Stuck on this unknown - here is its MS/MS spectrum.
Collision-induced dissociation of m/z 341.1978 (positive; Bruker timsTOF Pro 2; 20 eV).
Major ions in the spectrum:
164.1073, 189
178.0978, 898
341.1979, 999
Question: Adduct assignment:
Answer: [M+H]+
Question: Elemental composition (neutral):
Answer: C19H24N4O2
Question: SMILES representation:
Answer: CC(C)(C)c1ncc(NC(=O)N2CCOC(c3ccccc3)C2)cn1
